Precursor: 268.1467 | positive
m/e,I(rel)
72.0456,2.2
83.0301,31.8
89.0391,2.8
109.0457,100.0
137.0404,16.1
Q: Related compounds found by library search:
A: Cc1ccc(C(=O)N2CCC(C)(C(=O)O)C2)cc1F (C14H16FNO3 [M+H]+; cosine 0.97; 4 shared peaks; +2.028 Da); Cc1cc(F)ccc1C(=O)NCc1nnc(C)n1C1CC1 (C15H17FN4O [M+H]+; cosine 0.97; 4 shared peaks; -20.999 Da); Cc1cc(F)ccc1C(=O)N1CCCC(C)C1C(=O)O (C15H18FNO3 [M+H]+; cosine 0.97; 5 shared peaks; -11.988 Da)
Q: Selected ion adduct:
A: [M+H]+
Q: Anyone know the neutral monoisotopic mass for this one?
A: 267.1383
Q: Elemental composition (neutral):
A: C13H18FN3O2
Q: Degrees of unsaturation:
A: 6
Q: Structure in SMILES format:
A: Cc1cc(F)ccc1C(=O)NCCNC(=O)N(C)C
Q: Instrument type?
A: Bruker timsTOF Pro 2
Q: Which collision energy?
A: 60 eV
